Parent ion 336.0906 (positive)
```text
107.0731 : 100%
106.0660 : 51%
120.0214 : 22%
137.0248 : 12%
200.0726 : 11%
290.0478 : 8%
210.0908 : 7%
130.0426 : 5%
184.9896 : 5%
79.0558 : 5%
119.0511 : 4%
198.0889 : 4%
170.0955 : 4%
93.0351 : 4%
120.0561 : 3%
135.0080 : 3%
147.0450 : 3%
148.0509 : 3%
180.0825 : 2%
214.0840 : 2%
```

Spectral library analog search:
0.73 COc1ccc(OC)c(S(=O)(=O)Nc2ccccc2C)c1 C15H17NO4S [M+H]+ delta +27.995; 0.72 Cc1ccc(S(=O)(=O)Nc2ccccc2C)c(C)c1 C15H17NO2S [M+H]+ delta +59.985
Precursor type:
[M+H]+
What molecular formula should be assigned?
C16H17NO5S
What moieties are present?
carboxylic acid; aniline nitrogen; sulfonamide; benzene ring
Canonical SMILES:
c1(C(=O)O)cc(S(=O)(=O)Nc2ccc(C)cc2)ccc1OCC
Which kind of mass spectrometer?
Bruker timsTOF Pro 2
Energy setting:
40 eV
Collision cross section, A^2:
183.5
